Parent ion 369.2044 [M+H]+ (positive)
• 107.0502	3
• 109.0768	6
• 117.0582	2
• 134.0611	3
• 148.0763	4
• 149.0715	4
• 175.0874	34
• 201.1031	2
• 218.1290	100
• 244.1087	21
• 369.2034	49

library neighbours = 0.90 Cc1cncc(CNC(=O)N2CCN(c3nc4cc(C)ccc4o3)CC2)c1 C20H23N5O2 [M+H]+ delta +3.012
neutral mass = 368.1961
candidate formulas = C18H37ClOS2 (-0.8 ppm), C19H24N6O2 (+2.9 ppm), C23H28O4 (-4.4 ppm), C18H31F3O2S (-7.0 ppm), C19H26F6 (+8.8 ppm); 53 CHNOPSFCl formulas within 10 ppm
formula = C19H24N6O2
name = 4-(5-methyl-1,3-benzoxazol-2-yl)-N-[2-(1-methyl-1H-pyrazol-4-yl)ethyl]piperazine-1-carboxamide
smiles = C1CN(C(=O)NCCc2cnn(C)c2)CCN1c1nc2cc(C)ccc2o1
instrument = Bruker timsTOF Pro 2
collision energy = 20/40/60 eV combined
ccs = 182.4
